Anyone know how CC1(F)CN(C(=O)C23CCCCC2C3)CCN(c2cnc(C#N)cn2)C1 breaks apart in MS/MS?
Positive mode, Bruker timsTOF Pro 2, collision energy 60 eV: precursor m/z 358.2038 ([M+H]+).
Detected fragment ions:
strong (>30%): 95.086
medium (5-30%): 93.071 123.081 67.055
weak (<5%): 91.055 77.040
